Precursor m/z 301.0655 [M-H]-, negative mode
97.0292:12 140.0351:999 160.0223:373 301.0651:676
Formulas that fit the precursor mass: C15H14N2O3S (+0.9 ppm), C23H10O (-1.3 ppm), C12H21ClF2S2 (-4.5 ppm); 60 CHNOPSFCl formulas within 10 ppm. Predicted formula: C15H14N2O3S. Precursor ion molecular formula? C15H13N2O3S-. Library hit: (1s,3s)-3-(2-phenyl-1,3-thiazole-5-amido)cyclobutane-1-carboxylic acid. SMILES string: O=C(NC1CC(C(=O)O)C1)c1cnc(-c2ccccc2)s1. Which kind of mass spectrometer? Bruker timsTOF Pro 2. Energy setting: stepped 20/40/60 eV. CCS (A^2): 175.9.
